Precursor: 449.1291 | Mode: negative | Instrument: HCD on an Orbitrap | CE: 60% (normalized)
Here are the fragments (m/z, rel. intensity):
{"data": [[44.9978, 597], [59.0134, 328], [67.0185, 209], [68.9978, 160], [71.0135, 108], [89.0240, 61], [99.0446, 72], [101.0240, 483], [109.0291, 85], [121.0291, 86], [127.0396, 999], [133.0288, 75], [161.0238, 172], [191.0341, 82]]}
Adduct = [M+HCOO]-
Formula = C17H24O11
Diagnostic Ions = 59.0134 = acetate or sugar cross-ring ion
Np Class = Terpenoids / Monoterpenoids / Iridoids monoterpenoids
Groups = ester; alcohol; methoxy; glycoside
Smiles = COC(=O)C1=COC(OC2OC(CO)C(O)C(O)C2O)C2C1C=CC2(O)CO
Name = Gardenoside
Main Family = Rubiaceae
